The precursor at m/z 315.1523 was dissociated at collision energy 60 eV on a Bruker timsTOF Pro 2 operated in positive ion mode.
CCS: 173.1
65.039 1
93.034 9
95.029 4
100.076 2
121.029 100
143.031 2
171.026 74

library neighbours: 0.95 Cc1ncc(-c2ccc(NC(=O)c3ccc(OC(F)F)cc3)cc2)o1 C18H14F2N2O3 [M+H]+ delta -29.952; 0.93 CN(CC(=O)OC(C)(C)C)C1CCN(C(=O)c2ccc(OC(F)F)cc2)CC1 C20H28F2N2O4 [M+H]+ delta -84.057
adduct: [M+H]+
candidate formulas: C8H20F2N8OS (+0.4 ppm), C15H20F2N2O3 (+2.6 ppm), C13H22F4N2S (+3.3 ppm), C9H21F2N6O2P (+5.9 ppm), C16H27O2PS (-6.1 ppm); 39 CHNOPSFCl formulas within 10 ppm
formula: C15H20F2N2O3
precursor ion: C15H21F2N2O3+
fragments: 171.026 C8H5F2O2+, 121.029 C7H5O2+, 93.034 C6H5O+
rdbe: 6
smiles: O=C(NCCCN1CCOCC1)c1ccc(OC(F)F)cc1
